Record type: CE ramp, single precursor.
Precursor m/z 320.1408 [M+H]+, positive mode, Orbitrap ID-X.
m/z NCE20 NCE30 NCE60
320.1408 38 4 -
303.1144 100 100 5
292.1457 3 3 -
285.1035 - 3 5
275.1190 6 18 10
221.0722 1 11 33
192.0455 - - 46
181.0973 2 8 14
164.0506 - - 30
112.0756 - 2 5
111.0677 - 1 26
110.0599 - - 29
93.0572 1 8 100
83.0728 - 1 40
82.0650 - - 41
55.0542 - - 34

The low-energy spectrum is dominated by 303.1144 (C16H16FN2O3+), the high-energy spectrum by 93.0572 (C6H7N+).
Label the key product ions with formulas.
303.1144 C16H16FN2O3+, 275.1190 C15H16FN2O2+, 221.0722 C11H10FN2O2+, 192.0455 C10H7FNO2+, 181.0973 C9H13N2O2+, 164.0506 C9H7FNO+, 111.0677 C6H9NO+, 110.0599 C6H8NO+
State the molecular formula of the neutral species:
C16H18FN3O3
Molecular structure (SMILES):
NC(=O)C1CCN(C2CC(=O)N(c3cccc(F)c3)C2=O)CC1
